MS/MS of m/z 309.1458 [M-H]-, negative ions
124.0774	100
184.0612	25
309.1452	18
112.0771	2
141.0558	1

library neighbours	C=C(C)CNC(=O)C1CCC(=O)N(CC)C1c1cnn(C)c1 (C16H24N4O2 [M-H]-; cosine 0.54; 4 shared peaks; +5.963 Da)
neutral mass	310.1529
formula	C15H22N2O5
fragments	184.0612 C8H10NO4-; 124.0774 C7H10NO-
groups	carboxylic acid, amide
smiles	CC(C)(C)c1cc(C(=O)NC(C(=O)O)C2CCCOC2)no1
name	2-[(5-tert-butyl-1,2-oxazol-3-yl)formamido]-2-(oxan-3-yl)acetic acid
instrument	Bruker timsTOF Pro 2
collision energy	20 eV
ccs	186.3
